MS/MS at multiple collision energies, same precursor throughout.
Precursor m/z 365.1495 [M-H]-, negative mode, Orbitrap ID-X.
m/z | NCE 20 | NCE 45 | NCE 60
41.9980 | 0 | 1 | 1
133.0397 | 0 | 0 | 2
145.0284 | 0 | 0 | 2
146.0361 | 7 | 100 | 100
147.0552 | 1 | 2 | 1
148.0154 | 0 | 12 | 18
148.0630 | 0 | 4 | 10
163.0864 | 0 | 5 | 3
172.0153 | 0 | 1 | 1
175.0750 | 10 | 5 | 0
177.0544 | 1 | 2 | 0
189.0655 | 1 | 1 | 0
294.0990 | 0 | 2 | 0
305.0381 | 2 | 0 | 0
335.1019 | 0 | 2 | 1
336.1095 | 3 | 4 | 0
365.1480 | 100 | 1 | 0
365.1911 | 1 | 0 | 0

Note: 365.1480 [C21H21N2O4-] is the top peak at low CE, replaced by 146.0361 [C9H6O2-] once the energy is high.
fragments	175.0750 C11H11O2-, 146.0361 C9H6O2-
formula	C21H22N2O4
class	Anilides
name	5-ETHOXY-2-METHYL-N-[4-(N-METHYLACETAMIDO)PHENYL]-1-BENZOFURAN-3-CARBOXAMIDE
smiles	CCOc1ccc2oc(C)c(C(=O)Nc3ccc(N(C)C(C)=O)cc3)c2c1
